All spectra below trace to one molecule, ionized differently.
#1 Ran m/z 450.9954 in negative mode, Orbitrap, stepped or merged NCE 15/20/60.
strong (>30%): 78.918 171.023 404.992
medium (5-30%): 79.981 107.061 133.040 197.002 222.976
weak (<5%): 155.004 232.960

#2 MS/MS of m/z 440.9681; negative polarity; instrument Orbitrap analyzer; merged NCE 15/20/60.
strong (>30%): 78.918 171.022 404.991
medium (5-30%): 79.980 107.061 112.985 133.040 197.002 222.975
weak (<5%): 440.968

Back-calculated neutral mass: 405.9972 from 450.9954 as [M+HCOO]-; 405.9987 from 440.9681 as [M+Cl]-.
Best-fit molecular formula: C17H15BrN2O3S. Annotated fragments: from the [M+Cl]- precursor, 404.991 C17H14BrN2O3S-; 222.975 C10H8BrO-; 79.980 H2NO2S-; 78.918 Br-. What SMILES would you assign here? NS(=O)(=O)c1cccc(NC(=O)C2C3Cc4c(Br)cccc4C32)c1.
